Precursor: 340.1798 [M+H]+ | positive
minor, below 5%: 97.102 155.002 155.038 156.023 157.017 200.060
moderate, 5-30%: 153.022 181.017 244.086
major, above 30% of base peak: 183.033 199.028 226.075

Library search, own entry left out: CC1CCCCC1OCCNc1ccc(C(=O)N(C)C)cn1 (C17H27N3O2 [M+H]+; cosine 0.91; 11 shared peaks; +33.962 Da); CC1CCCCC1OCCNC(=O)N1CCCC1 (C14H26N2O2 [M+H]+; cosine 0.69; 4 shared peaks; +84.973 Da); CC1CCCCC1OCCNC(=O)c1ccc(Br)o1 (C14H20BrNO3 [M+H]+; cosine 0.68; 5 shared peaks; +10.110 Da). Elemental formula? C17H26ClN3O2. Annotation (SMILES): CN(C)C(=O)c1cnc(NCCOC2CCCCCC2)c(Cl)c1. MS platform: Bruker timsTOF Pro 2. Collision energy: 40 eV. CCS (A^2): 184.3.
